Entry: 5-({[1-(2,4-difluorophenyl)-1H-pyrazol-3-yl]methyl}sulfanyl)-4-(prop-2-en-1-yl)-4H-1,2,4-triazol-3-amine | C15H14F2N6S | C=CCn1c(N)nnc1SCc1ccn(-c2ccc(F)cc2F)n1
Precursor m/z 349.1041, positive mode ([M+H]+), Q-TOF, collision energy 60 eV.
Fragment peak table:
99.0228	3
100.0180	3
113.0200	27	C6H3F2+
119.0295	7
120.0250	15
125.0201	4
126.0325	22
133.0325	3
139.0358	8
140.0313	65
146.0408	31	C9H5FN+
148.0312	7
152.0313	16
153.0391	100
164.0348	17
166.0470	51
173.0517	16	C10H6FN2+
191.0414	2	C10H5F2N2+
192.0498	6	C10H6F2N2+
193.0578	35	C10H7F2N2+
CCS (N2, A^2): 176.0
